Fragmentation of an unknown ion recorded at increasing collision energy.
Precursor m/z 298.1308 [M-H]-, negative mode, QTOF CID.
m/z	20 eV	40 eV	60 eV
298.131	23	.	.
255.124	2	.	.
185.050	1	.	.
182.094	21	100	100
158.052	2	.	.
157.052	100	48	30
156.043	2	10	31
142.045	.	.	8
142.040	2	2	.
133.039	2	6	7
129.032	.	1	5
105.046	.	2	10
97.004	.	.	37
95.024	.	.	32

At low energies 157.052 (C8H5N4-) dominates the spectrum; 182.094 (C8H12N3O2-) does so at high energies.
- Annotate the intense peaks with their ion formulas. 182.094 C8H12N3O2-; 157.052 C8H5N4-; 105.046 C6H5N2-; 97.004 C3HN2O2-; 95.024 C4H3N2O-
- Formula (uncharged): C15H17N5O2
- Assigned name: (2R,6R)-2,4-dimethyl-6-(3-{1H-pyrrolo[3,2-c]pyridin-4-yl}-1,2,4-oxadiazol-5-yl)morpholine
- Propose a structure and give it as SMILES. CC1CN(C)CC(c2nc(-c3nccc4[nH]ccc34)no2)O1
